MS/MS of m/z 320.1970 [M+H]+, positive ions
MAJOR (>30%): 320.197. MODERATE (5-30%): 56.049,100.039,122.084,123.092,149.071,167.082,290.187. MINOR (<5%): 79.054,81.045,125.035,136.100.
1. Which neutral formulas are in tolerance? C17H25N3O3 (+0.4 ppm), C10H25N9OS (-1.7 ppm), C12H26ClN7O (+3.1 ppm), C12H25F4N3O2 (+4.5 ppm), C15H30NO4P (-4.8 ppm); 8 CHNOPSFCl formulas within 5 ppm
2. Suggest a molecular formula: C17H25N3O3
3. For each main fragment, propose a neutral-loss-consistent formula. 290.187 C16H24N3O2+; 149.071 C8H9N2O+; 123.092 C7H11N2+; 122.084 C7H10N2+; 100.039 C4H6NO2+; 81.045 C4H5N2+; 79.054 C6H7+; 56.049 C3H6N+
4. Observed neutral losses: CH2O (formaldehyde) to 290.187
5. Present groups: amide; imidazole
6. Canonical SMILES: O=C(c1cnc2n1CCCC2)N1CCOC2(CCOCC2)CC1
7. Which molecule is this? 10-{5H,6H,7H,8H-imidazo[1,2-a]pyridine-3-carbonyl}-3,7-dioxa-10-azaspiro[5.6]dodecane
8. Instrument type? Orbitrap ID-X
9. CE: NCE 20/60/75 merged
